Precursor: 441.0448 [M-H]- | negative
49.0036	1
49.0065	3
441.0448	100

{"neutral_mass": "442.0521", "candidate_formulas": "C19H20Cl2N2O4S (0.0 ppm), C16H23ClO8S2 (-0.5 ppm), C12H19ClF4N4O3S2 (-0.6 ppm), C15H18ClF3N4O2S2 (+2.0 ppm); 185 CHNOPSFCl formulas within 5 ppm", "formula": "C19H20Cl2N2O4S", "rdbe": "10", "instrument": "Orbitrap ID-X", "collision_energy": "20% (normalized)"}
